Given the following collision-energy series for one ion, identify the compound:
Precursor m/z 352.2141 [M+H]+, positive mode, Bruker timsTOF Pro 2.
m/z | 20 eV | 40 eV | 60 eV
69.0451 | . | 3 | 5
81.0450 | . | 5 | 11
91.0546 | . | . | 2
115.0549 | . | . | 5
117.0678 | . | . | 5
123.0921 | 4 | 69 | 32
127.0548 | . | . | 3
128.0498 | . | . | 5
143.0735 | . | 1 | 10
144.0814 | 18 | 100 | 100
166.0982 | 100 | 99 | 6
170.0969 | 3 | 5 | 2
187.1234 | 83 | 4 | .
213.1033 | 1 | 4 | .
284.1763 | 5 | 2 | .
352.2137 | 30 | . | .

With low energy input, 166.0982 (C8H12N3O+) is the prominent product ion; with high energy input, 144.0814 (C10H10N+) is.
Question: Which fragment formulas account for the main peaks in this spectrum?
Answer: 187.1234 C12H15N2+; 166.0982 C8H12N3O+; 144.0814 C10H10N+; 123.0921 C7H11N2+; 81.0450 C4H5N2+
Question: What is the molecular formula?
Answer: C20H25N5O
Question: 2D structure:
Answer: CC(CNC(=O)N1CCCn2c(cc3ccccc32)C1)Cn1cccn1
